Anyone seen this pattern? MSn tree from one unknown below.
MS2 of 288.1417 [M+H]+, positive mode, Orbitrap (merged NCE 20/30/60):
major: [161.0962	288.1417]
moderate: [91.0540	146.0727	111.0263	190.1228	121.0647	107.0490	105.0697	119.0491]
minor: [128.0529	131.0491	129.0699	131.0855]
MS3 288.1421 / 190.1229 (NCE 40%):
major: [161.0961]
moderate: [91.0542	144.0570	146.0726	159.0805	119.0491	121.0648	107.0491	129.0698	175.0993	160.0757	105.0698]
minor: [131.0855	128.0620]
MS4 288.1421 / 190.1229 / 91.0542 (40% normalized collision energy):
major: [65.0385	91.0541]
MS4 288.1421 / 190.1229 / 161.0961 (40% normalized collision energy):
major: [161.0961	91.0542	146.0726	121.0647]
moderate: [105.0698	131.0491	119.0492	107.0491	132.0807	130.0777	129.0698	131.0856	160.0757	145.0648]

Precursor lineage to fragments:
C17H22NOS+, minus C5H6S gives C12H16NO+, minus C5H9NO gives C7H7+
C17H22NOS+, minus C5H6S gives C12H16NO+, minus CH3N gives C11H13O+
1. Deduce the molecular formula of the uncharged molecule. C17H21NOS
2. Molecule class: Tetralins
3. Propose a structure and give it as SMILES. COc1cccc2c1CCC(NCCc1cccs1)C2
